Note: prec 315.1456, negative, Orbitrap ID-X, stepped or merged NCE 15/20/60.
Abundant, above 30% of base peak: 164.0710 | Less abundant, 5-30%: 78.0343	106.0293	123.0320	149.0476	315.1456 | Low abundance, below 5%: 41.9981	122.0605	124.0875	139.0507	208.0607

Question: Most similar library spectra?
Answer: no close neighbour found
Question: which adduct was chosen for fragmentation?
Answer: [M-H]-
Question: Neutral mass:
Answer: 316.1535
Question: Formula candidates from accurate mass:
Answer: C12H25FO8 (-1.5 ppm), C16H20N4O3 (-2.1 ppm), C15H28Cl2F2 (-2.3 ppm); 19 CHNOPSFCl formulas within 5 ppm
Question: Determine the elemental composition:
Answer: C16H20N4O3
Question: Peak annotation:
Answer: 164.0710 C9H10NO2-; 106.0293 C6H4NO-; 78.0343 C5H4N-
Question: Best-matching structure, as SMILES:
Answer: CCc1nn(C)cc1NC(=O)Nc1ccc2c(c1)OC(C)(C)O2
